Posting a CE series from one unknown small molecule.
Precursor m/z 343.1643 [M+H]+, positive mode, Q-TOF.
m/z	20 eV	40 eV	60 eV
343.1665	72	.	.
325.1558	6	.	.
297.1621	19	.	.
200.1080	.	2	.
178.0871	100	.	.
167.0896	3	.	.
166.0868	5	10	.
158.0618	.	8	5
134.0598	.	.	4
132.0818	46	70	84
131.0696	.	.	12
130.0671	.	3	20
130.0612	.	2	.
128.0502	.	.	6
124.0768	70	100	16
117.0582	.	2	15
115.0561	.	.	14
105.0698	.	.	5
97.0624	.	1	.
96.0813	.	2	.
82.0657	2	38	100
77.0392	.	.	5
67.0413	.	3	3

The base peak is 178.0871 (C10H12NO2+) when the collision energy is low and 82.0657 (C5H8N+) when it is high.
Q: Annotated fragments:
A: 297.1621 C18H21N2O2+, 178.0871 C10H12NO2+, 132.0818 C9H10N+, 130.0671 C9H8N+, 124.0768 C7H10NO+, 117.0582 C8H7N+, 115.0561 C9H7+, 82.0657 C5H8N+
Q: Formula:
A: C19H22N2O4
Q: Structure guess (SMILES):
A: Cc1noc(C)c1C(C)CC(=O)N1CCC(C(=O)O)c2ccccc21
